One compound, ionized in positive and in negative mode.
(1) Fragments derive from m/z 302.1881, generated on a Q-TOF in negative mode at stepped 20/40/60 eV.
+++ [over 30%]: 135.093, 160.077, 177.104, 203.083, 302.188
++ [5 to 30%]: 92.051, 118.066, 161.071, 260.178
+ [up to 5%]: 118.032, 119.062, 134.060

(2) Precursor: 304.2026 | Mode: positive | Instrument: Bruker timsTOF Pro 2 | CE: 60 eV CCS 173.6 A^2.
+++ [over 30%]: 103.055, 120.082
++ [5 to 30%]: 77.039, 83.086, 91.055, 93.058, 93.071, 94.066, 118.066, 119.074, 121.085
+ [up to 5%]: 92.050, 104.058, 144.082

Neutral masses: 303.1954 from 302.1881 as [M-H]-; 303.1953 from 304.2026 as [M+H]+.
1. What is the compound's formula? C17H25N3O2
2. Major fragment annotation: from the [M-H]- precursor, 260.178 C15H22N3O-; 203.083 C11H11N2O2-; 177.104 C10H13N2O-; 160.077 C10H10NO-; 135.093 C8H11N2-
3. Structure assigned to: N-(3-{1-[(cyclohexylcarbamoyl)amino]ethyl}phenyl)acetamide
4. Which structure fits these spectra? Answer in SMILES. N(C(=O)NC1CCCCC1)C(C)c1cccc(NC(C)=O)c1
